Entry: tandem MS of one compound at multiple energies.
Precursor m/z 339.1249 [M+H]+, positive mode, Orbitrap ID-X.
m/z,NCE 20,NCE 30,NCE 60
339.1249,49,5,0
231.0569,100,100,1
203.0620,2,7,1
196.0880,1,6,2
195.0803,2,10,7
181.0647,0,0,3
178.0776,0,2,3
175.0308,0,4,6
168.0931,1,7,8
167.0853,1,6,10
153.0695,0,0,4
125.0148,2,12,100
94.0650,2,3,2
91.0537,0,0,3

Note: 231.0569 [C14H12ClO+] is the top peak at low CE, replaced by 125.0148 [C7H6Cl+] once the energy is high.
Q: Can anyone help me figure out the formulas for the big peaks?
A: 231.0569 C14H12ClO+, 125.0148 C7H6Cl+
Q: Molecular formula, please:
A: C20H19ClN2O
Q: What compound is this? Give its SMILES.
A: c1ccc(OCc2ccccc2Cl)cc1CNCc1cccnc1
Q: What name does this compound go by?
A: N-{3-[(2-chlorobenzyl)oxy]benzyl}-N-(3-pyridinylmethyl)amine
